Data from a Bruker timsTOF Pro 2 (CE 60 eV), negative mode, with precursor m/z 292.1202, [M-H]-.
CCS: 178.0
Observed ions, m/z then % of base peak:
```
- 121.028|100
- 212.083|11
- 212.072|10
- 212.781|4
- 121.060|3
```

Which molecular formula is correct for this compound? C16H15N5O. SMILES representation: O=C(Nc1cc(CCc2ccccc2)n[nH]1)c1cnccn1.
